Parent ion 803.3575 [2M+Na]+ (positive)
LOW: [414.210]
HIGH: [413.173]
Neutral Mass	390.1838
Formula	C18H26N6O2S
Fragments	413.173 C18H26N6NaO2S+
Instrument	Bruker timsTOF Pro 2
Collision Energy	20/40/60 eV combined
Ccs	281.1
